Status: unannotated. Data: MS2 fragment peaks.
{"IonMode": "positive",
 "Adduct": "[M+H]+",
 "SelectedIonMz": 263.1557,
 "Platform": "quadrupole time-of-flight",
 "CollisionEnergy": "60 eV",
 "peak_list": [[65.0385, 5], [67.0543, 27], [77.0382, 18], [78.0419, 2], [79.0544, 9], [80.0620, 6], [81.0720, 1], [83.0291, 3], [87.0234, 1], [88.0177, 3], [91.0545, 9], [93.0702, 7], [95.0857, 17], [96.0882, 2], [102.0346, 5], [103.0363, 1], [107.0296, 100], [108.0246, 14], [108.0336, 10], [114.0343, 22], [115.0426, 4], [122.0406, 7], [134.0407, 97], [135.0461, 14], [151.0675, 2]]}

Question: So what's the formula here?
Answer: C15H19FN2O
Question: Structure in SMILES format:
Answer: N#Cc1cc(CNC2CCCCC2CO)ccc1F
